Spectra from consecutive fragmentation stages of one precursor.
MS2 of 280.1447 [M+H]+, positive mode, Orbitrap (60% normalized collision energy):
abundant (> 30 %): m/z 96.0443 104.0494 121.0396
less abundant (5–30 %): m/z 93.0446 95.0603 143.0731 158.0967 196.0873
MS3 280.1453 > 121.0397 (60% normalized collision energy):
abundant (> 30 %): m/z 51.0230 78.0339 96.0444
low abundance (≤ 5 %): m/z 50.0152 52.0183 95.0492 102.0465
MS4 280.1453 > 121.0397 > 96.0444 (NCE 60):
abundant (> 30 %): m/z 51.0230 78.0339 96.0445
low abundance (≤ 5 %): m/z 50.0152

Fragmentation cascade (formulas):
C17H18N3O+ -(C11H13N)-> C6H5N2O+
Which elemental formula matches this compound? C17H17N3O
What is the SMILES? CCCc1c(-c2ccccc2)[nH]n(-c2ccccn2)c1=O
